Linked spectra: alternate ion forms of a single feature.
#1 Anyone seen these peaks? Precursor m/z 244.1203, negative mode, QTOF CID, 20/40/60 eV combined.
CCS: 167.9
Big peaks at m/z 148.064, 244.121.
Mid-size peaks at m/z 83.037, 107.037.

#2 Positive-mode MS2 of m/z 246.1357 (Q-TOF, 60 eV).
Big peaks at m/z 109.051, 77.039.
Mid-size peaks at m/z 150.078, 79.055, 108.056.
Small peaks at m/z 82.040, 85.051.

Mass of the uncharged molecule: 245.1276 from 244.1203 as [M-H]-; 245.1284 from 246.1357 as [M+H]+.
Best-fit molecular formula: C12H15N5O
MS2 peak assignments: from the [M+H]+ precursor, 150.078 C6H8N5+, 79.055 C6H7+, 77.039 C6H5+
Putative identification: [(1R,4S)-4-({5-methyl-[1,2,4]triazolo[1,5-a]pyrimidin-7-yl}amino)cyclopent-2-en-1-yl]methanol
Connectivity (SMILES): Cc1cc(NC2C=CC(CO)C2)n2ncnc2n1
